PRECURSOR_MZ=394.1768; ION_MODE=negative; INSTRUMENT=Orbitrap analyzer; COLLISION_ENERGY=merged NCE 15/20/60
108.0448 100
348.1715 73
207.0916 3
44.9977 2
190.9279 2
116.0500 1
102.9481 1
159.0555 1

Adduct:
[M+HCOO]-
Which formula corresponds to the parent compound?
C21H23N3O2
2D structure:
Cc1cc(OCC2CCN(C(=O)c3cc4ccccc4[nH]3)CC2)ccn1
